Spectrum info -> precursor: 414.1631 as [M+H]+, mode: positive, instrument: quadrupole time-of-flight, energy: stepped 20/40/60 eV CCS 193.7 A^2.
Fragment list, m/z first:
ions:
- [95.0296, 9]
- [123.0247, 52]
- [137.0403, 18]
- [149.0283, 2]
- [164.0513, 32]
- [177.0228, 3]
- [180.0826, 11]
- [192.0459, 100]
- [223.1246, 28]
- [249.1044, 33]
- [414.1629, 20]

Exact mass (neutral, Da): 413.1551
Assign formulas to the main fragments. 223.1246 C12H16FN2O+, 192.0459 C10H7FNO2+, 137.0403 C8H6FO+
Loss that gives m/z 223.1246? C10H6FNO2
Neutral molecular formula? C22H21F2N3O3
Proposed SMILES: c1(OC)ccc(F)c2[nH]c(C(=O)N3CCCN(C(=O)c4cccc(F)c4)CC3)cc12
